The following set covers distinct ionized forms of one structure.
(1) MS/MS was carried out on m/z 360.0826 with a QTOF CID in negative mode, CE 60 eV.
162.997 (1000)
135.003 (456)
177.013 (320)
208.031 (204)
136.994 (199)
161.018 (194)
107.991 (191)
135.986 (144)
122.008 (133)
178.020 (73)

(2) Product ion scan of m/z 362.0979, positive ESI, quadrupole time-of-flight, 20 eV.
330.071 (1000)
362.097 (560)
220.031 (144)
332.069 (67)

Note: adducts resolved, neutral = 361.0899 from 360.0826 as [M-H]-; 361.0906 from 362.0979 as [M+H]+.
Which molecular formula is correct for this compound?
C17H16FN3O3S
Formula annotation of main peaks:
from the [M-H]- precursor, 178.020 C8H6N2OS-, 177.013 C8H5N2OS-, 161.018 C8H5N2S-
Inferred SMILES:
COCc1nc(OC)c2c(C)c(C(=O)Nc3ccc(F)cc3)sc2n1
What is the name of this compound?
N-(4-fluorophenyl)-4-methoxy-2-(methoxymethyl)-5-methylthieno[2,3-d]pyrimidine-6-carboxamide
